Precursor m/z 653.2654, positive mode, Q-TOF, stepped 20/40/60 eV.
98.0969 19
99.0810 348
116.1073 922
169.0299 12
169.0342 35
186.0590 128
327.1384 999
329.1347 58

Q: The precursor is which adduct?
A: [2M+H]+
Q: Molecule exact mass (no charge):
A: 326.1300
Q: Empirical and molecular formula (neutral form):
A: C15H22N2O4S
Q: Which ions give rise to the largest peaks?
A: 186.0590 C8H12NO2S+, 116.1073 C6H14NO+, 99.0810 C6H11O+
Q: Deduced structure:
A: c1cc(CNC(=O)NC(C)C2CCCO2)ccc1S(C)(=O)=O
